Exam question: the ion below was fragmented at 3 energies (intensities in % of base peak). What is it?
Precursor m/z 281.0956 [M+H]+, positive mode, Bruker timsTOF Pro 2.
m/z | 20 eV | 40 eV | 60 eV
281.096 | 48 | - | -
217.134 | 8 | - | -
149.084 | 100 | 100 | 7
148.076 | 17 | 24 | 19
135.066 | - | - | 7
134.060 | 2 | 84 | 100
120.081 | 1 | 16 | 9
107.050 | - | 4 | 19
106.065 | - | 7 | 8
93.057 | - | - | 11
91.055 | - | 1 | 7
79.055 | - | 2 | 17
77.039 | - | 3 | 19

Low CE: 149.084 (C9H11NO+) most intense. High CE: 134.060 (C8H8NO+) most intense.
fragments	149.084 C9H11NO+; 148.076 C9H10NO+; 134.060 C8H8NO+; 120.081 C8H10N+; 107.050 C7H7O+; 93.057 C6H7N+; 79.055 C6H7+; 77.039 C6H5+
formula	C13H16N2O3S
smiles	c1(C)ccc2c(c1)OCCN2S(=O)(=O)CCCC#N
name	4-[(7-methyl-3,4-dihydro-2H-1,4-benzoxazin-4-yl)sulfonyl]butanenitrile
